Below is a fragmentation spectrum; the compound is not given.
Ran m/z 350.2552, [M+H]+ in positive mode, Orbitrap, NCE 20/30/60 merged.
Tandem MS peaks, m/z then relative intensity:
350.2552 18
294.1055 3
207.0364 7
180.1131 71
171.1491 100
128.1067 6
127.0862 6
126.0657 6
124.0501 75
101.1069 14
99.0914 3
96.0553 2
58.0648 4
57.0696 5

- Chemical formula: C18H31N5O2
- Any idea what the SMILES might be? CCC(C)n1nc(NC(=O)N2CCCN(C(=O)C(C)C)CC2)cc1C
